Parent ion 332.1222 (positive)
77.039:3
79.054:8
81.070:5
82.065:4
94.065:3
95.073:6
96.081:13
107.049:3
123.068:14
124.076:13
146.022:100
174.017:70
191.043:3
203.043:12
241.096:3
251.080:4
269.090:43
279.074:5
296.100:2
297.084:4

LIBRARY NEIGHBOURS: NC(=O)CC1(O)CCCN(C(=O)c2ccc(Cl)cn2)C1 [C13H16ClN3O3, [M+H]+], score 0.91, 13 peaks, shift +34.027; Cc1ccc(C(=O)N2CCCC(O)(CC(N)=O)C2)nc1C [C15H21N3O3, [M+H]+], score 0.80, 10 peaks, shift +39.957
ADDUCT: [M+H]+
FORMULA: C14H16F3N3O3
GROUPS: amide; alcohol; pyridine; piperidine; trifluoromethyl
SMILES: NC(=O)CC1(O)CCCN(C(=O)c2cccc(C(F)(F)F)n2)C1
INSTRUMENT: Bruker timsTOF Pro 2
COLLISION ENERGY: 40 eV
CCS: 167.3
